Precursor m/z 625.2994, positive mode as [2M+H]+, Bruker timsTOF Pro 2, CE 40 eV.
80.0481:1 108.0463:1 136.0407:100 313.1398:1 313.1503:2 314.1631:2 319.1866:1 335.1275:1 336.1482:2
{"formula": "C18H20N2O3", "fragments": "136.0407 C7H6NO2+", "smiles": "O=C(Cn1ccccc1=O)Nc1cccc(OC2CCCC2)c1"}
